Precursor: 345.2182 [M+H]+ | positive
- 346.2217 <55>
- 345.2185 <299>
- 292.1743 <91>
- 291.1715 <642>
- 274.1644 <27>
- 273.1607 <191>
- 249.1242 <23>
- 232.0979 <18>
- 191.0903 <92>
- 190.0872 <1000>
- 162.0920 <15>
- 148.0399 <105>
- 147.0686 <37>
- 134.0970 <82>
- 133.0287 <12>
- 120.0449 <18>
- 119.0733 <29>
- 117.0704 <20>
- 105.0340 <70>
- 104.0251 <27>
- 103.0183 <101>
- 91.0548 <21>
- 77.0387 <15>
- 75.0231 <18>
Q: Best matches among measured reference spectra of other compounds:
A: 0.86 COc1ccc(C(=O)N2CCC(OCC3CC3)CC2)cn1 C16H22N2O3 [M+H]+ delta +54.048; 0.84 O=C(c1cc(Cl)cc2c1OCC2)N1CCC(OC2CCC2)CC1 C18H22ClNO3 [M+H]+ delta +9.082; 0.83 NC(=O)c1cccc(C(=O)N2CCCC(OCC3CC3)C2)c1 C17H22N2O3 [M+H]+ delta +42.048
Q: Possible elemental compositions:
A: C10H29FN8O2S (-2.6 ppm), C20H28N2O3 (+2.7 ppm), C14H30F2N2O5 (-3.9 ppm); 27 CHNOPSFCl formulas within 10 ppm
Q: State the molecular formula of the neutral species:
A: C20H28N2O3
Q: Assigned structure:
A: CC(C)NC(=O)c1ccc(C(=O)N2CCC(OCC3CC3)CC2)cc1
Q: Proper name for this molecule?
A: 4-[4-(cyclopropylmethoxy)piperidine-1-carbonyl]-N-(propan-2-yl)benzamide
Q: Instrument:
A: Bruker timsTOF Pro 2
Q: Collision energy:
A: stepped 20/40/60 eV
Q: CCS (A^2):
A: 198.9
